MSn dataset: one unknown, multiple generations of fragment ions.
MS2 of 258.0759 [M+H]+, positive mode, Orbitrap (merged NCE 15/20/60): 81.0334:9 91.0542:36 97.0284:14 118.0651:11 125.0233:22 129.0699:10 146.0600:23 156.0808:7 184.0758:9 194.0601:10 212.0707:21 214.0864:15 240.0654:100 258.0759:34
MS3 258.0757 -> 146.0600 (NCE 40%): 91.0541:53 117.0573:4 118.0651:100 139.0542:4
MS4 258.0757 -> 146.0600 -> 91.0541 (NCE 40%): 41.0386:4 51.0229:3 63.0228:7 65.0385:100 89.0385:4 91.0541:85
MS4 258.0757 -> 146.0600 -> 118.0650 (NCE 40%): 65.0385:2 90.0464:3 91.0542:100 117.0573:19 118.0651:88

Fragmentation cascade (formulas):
C14H12NO4+ -(C5H4O3)-> C9H8NO+ -(C2HNO)-> C7H7+
C14H12NO4+ -(C5H4O3)-> C9H8NO+ -(CO)-> C8H8N+
Q: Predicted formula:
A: C14H11NO4
Q: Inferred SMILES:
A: O=C(O)c1occc1CN1C(=O)Cc2ccccc21
